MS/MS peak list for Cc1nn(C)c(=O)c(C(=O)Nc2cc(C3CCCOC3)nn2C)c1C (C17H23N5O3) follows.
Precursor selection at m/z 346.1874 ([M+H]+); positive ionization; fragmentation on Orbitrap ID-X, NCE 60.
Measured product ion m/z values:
|mass/charge|Abund|
|---:|---:|
|183.076|100|
|136.039|58|
|182.129|45|
|110.071|38|
